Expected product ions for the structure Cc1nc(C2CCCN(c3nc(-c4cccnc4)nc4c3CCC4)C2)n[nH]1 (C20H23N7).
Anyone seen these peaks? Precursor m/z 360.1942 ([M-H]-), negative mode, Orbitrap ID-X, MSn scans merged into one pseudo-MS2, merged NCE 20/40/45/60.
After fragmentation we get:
211.0990:100 209.0834:66 360.1945:58 136.0880:33 95.0488:19 66.0349:19 107.0616:7 121.0645:7
